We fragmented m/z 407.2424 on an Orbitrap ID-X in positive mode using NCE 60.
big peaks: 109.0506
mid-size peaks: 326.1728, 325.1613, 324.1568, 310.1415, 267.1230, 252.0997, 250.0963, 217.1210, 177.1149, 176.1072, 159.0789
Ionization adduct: [M]+. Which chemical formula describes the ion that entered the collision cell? C22H29N7O+. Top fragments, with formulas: 326.1728 C16H20N7O+; 324.1568 C16H18N7O+; 310.1415 C15H16N7O+; 252.0997 C12H10N7+; 177.1149 C11H15NO+; 176.1072 C11H14NO+. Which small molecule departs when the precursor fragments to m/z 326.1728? C6H9. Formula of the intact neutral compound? C22H29N7O. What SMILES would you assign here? Cc1cc(N2CCOCC2)ccc1Nc1nc(NC2CCCCC2)c2[nH]cnc2n1.
